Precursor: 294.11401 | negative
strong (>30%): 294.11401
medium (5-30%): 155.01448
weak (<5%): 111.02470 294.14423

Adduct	[M-H]-
Formula	C15H18FNO4
Fragments	111.02470 C6H4FO-
Smiles	CC1CN(C(=O)c2c(O)cccc2F)CC2(CCOC2)O1
Instrument	Orbitrap ID-X
Collision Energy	20% (normalized)
